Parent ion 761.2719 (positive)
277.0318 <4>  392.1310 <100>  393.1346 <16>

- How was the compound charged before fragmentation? [2M+Na]+
- Anyone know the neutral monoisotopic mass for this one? 369.1413
- Determine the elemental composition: C16H18F3N5O2
- Parent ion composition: C32H36F6N10NaO4+
- Which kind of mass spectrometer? Bruker timsTOF Pro 2
- Energy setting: 40 eV
- CCS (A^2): 256.9
